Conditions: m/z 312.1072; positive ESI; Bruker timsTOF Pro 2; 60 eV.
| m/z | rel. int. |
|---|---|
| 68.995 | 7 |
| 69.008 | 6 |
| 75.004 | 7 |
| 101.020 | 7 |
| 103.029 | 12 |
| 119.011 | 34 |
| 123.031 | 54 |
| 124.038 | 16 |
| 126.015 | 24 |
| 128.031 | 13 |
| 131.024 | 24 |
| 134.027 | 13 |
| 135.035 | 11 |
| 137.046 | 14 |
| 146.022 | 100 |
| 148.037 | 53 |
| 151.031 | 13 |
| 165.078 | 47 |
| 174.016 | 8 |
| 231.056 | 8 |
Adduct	[M+H]+
Formula	C13H12F3N5O
Name	N-{5H,6H,7H,8H-[1,2,4]triazolo[4,3-a]pyridin-3-yl}-3-(trifluoromethyl)pyridine-4-carboxamide
Smiles	c1nccc(C(=O)Nc2nnc3n2CCCC3)c1C(F)(F)F
